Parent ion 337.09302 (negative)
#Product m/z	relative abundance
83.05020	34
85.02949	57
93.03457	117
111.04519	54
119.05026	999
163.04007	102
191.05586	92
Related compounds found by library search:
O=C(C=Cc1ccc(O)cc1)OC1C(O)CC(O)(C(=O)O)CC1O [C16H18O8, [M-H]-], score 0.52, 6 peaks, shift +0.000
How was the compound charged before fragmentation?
[M-H]-
What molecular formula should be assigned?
C16H18O8
What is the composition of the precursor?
C16H17O8-
Identify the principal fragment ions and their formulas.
163.04007 C9H7O3-, 119.05026 C8H7O-, 93.03457 C6H5O-
Compound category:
Organooxygen compounds / Alcohols and polyols
Biosynthetic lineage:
Shikimates and Phenylpropanoids > Phenylpropanoids (C6-C3)
Notes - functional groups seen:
carboxylic acid; ester; phenol; alcohol; benzene ring
Compound:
3-p-coumaroylquinic acid
Top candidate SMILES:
O=C(C=Cc1ccc(O)cc1)OC1CC(O)(C(=O)O)CC(O)C1O
From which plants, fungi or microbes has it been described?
Prunus avium, Hypericum perforatum and 8 more
Instrument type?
Orbitrap ID-X
Which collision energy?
NCE 60%
